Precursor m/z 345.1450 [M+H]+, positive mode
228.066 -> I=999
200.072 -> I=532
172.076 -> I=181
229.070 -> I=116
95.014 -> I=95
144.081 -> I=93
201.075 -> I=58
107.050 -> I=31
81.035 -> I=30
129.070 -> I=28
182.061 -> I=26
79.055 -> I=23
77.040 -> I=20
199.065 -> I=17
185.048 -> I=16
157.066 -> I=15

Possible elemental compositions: C9H22F2N8S2 (+0.1 ppm), C18H20N2O5 (+1.5 ppm), C17H21N4O2P (-7.2 ppm), C15H30Cl2O2S (+9.8 ppm); 73 CHNOPSFCl formulas within 10 ppm
Which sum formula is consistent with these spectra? C18H20N2O5
Fragment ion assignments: 228.066 C13H10NO3+; 200.072 C12H10NO2+; 172.076 C11H10NO+; 144.081 C10H10N+; 95.014 C5H3O2+; 81.035 C5H5O+
What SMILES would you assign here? O=C(CNC(=O)c1ccc(C)c(NC(=O)c2ccco2)c1)OC(C)C
Instrument: Bruker timsTOF Pro 2
Collision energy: 40 eV
Collision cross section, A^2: 189.6
